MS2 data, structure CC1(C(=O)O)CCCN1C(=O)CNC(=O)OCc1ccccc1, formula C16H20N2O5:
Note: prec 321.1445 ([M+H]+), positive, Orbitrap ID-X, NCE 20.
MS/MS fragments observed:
84.080 31 C5H10N+
91.054 100 C7H7+
120.080 18 C8H10N+
130.086 52 C6H12NO2+
185.092 6 C8H13N2O3+
277.155 44 C15H21N2O3+
